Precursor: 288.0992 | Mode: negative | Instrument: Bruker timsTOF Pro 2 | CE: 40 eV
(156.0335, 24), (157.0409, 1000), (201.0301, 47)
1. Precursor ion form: [M-H]-
2. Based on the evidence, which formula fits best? C14H15N3O4
3. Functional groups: amide, benzene ring, morpholine, pyrimidine
4. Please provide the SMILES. O=C(Cn1c(=O)[nH]c2ccccc2c1=O)N1CCOCC1
